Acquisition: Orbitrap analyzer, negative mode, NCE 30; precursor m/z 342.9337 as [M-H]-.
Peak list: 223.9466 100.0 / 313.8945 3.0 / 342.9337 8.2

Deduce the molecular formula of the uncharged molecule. C10H9BrN4OS2. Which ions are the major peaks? 313.8945 C8H3BrN4OS2-. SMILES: CCSc1nnc(NC(=O)c2cncc(Br)c2)s1.
